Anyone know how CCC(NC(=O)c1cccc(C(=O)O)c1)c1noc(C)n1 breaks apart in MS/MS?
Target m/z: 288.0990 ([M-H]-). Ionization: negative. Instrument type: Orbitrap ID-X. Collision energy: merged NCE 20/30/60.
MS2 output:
dominant, 30-100%: 83.0245
intermediate, 5-30%: 288.0992 / 160.0763 / 41.0140
minor, 0-5%: 204.0662 / 56.0137 / 41.9980
